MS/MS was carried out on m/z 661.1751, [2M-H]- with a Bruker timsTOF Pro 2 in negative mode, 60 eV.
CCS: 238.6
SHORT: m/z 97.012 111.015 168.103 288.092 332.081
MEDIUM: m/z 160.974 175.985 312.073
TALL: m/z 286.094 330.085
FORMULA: C14H21NO4S2
PRECURSOR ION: C28H41N2O8S4-
SMILES: Cc1csc(S(=O)(=O)N2CCCCC2CCCC(=O)O)c1
